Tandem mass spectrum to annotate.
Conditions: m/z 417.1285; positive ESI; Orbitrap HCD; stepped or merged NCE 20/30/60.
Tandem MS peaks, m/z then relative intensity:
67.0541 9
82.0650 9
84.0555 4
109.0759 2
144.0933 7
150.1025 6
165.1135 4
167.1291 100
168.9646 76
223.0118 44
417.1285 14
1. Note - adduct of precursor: [M+H]+
2. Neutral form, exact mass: 416.1212
3. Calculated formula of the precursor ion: C20H26BrN4O+
4. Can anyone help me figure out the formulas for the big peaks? 223.0118 C11H12Br+; 168.9646 C7H6Br+; 167.1291 C8H15N4+
5. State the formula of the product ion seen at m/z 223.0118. C11H12Br+
6. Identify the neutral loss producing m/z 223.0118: C9H14N4O
7. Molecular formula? C20H25BrN4O
8. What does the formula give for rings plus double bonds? 10
9. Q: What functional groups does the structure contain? amide, benzene ring, piperidine, aryl bromide
10. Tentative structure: c1nnc(C2CCN(C(=O)C3(c4cccc(Br)c4)CCCC3)CC2)n1C
